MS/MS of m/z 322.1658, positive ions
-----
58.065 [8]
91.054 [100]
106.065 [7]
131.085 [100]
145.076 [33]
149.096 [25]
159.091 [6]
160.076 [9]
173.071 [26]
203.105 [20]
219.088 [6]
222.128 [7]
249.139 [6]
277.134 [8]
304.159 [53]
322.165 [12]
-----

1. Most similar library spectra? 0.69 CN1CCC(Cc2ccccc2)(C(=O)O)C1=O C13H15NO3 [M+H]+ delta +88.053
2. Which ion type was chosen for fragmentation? [M+H]+
3. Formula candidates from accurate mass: C18H19N5O (-1.4 ppm), C13H19F4N5 (+2.7 ppm), C17H23NO5 (+2.8 ppm), C12H24ClF4N3 (-3.0 ppm); 12 CHNOPSFCl formulas within 5 ppm
4. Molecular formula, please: C18H19N5O
5. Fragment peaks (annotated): 106.065 C7H8N+; 91.054 C7H7+
6. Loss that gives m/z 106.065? C11H12N4O
7. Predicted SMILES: Cc1ccc(NC(=O)c2nnn(Cc3ccccc3)c2N)cc1C
8. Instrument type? Orbitrap ID-X
9. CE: NCE 20
